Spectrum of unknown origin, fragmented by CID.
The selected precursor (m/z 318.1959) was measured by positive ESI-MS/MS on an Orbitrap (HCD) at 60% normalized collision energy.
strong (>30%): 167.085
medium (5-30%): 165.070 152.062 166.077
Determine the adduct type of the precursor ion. [M+H]+
What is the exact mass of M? 317.1892
Which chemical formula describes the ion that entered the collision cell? C21H24N3+
Fragmentation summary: 167.085 C13H11+, 166.077 C13H10+, 165.070 C13H9+
Peak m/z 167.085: C13H11+
Single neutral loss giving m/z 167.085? C8H13N3
Anyone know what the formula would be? C21H23N3
What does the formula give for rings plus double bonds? 12
Notes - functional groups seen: tertiary amine, benzene ring, pyrazole
Elucidated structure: c1cccc(C(c2ccccc2)N2CC(Cn3cc(C)cn3)C2)c1
